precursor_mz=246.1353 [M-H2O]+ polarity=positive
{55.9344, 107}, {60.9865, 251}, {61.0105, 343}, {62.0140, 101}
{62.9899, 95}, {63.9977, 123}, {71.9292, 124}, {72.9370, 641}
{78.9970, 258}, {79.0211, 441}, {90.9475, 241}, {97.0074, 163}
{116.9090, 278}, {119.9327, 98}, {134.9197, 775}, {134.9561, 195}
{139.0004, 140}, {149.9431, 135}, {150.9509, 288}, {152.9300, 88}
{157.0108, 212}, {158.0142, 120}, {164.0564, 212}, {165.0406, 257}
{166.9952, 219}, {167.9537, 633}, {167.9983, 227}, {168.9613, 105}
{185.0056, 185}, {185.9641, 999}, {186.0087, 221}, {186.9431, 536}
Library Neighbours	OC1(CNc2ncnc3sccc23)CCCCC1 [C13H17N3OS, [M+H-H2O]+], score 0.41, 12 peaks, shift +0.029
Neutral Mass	264.1474
Formula	C14H20N2O3
Groups	amide, alcohol, pyridine
Smiles	c1c(C)n(C2CC2)cc(C(=O)NC(C)(C)CO)c1=O
Instrument	Orbitrap ID-X, MSn scans merged into one pseudo-MS2
Collision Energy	merged NCE 15/20/40/60
